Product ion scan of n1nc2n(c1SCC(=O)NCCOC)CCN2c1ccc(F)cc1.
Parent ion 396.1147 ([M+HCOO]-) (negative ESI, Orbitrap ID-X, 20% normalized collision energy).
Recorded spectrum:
major, above 30% of base peak: 350.108 [C15H17FN5O2S-]	234.037	44.998.
